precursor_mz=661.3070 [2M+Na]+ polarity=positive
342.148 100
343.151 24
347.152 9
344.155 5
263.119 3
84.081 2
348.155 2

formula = C18H22FNO3
smiles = O=C(C1CC2CCC1O2)N(c1cccc(F)c1)C1CCOCC1
name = (1S,2R,4R)-N-(3-fluorophenyl)-N-(oxan-4-yl)-7-oxabicyclo[2.2.1]heptane-2-carboxamide
instrument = Bruker timsTOF Pro 2
collision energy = 60 eV
ccs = 259.4
